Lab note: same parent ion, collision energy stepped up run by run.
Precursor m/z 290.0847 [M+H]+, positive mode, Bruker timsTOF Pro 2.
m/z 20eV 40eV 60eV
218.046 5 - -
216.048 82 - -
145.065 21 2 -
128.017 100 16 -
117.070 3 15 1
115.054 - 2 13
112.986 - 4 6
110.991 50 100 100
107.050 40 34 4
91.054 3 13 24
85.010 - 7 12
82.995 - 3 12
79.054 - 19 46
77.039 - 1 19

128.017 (C5H6NOS+) dominates at low energy and 110.991 (C5H3OS+) at high energy.
Fragments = 216.048 C12H10NOS+; 145.065 C10H9O+; 128.017 C5H6NOS+; 117.070 C9H9+; 115.054 C9H7+; 110.991 C5H3OS+; 91.054 C7H7+; 85.010 C4H5S+
Formula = C15H15NO3S
Smiles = CC(C(=O)O)C(NC(=O)c1cccs1)c1ccccc1
